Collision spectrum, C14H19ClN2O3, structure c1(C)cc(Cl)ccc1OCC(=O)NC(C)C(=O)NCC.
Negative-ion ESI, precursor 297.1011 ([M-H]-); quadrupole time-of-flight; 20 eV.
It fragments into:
**strong (over 30%)** 141.011 [C7H6ClO-]
**medium (5 to 30%)** 102.056 [C4H8NO2-]	140.026 [C7H7ClN-]	179.014	194.038 [C10H9ClNO-]	212.048 [C10H11ClNO2-]	239.095 [C12H16ClN2O-]
Ion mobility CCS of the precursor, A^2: 169.8
